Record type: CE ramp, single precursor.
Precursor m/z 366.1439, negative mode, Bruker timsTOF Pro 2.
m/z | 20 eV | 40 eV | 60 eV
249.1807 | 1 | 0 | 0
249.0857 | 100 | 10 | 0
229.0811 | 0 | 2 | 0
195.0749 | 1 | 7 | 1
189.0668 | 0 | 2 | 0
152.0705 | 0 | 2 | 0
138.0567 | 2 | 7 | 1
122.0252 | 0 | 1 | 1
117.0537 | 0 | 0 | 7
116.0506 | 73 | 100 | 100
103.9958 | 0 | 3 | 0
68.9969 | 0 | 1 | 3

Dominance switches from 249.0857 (C10H12F3N2O2-) to 116.0506 (C8H6N-) across the collision energy range.
adduct	[M-H]-
formula	C18H20F3N3O2
smiles	O=C(NCC(F)(F)F)C1CCCN1C(=O)CCn1ccc2ccccc21
